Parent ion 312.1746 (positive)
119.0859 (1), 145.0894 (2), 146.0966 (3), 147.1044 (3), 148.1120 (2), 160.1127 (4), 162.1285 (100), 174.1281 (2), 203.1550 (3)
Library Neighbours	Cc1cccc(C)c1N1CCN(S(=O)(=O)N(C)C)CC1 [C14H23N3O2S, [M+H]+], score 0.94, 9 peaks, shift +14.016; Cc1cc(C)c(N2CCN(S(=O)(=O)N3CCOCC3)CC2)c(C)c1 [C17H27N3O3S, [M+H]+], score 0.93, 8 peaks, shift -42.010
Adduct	[M+H]+
Formula	C15H25N3O2S
Precursor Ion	C15H26N3O2S+
Smiles	Cc1cc(C)c(N2CCN(S(=O)(=O)N(C)C)CC2)c(C)c1
Instrument	Bruker timsTOF Pro 2
Collision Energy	40 eV
Ccs	168.7
